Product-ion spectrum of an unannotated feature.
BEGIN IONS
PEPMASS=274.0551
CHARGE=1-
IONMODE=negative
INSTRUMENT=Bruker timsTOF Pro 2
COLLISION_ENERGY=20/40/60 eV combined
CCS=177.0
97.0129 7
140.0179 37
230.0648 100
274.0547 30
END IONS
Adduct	[M-H]-
Neutral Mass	275.0616
Precursor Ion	C14H12NO3S-
Fragments	230.0648 C13H12NOS-; 140.0179 C6H6NOS-; 97.0129 C5H5S-
Neutral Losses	CO2 (carbon dioxide) to 230.0648
Formula	C14H13NO3S
Rdbe	9
Groups	carboxylic acid; amide; benzene ring; thiophene
Smiles	Cc1cscc1C(=O)NCc1ccc(C(=O)O)cc1
